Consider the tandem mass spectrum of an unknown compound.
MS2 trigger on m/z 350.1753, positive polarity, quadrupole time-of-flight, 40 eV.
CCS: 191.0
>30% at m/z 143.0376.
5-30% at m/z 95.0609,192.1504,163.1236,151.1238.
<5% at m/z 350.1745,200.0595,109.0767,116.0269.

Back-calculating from [M+H]+, 350.1753 - 1.0073 yields a neutral mass of 349.1680 Da.
Of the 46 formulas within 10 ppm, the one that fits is C17H24ClN5O (+3.1 ppm, RDBE 8).
Product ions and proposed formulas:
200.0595 C8H11ClN3O+, loss of C9H14N2
192.1504 C11H18N3+, loss of C6H7ClN2O
163.1236 C10H15N2+, loss of C7H10ClN3O
151.1238 C9H15N2+, loss of C8H10ClN3O
143.0376 C6H8ClN2+, loss of C11H17N3O
109.0767 C6H9N2+, loss of C11H16ClN3O
95.0609 C5H7N2+, loss of C12H18ClN3O
For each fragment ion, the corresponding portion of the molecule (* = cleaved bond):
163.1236 *CC(c1cnn(C)c1)C(C)(C)C*
143.0376 *Cn1nc(C)c(Cl)c1C
Solution: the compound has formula C17H24ClN5O and SMILES Cc1nn(CC(=O)N2CC(c3cnn(C)c3)C(C)(C)C2)c(C)c1Cl.
